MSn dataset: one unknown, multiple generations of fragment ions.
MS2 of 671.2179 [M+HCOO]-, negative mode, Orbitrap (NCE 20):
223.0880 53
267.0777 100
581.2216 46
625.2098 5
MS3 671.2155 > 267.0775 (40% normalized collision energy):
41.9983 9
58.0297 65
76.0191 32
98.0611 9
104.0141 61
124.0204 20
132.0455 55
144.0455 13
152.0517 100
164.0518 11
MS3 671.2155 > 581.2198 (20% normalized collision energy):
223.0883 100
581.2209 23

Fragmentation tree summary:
C32H33F2N4O10- -(C17H22F2N2O7)-> C15H11N2O3-
C32H33F2N4O10- -(C2H2O4)-> C30H31F2N4O6-
Q: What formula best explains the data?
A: C31H32F2N4O8
Q: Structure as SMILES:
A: C1CC(O)(COc2ccc(N3CC(CNC(C)=O)OC3=O)cc2F)CCN1c1cc2c(cc1F)c(=O)c(C(=O)O)cn2C1CC1
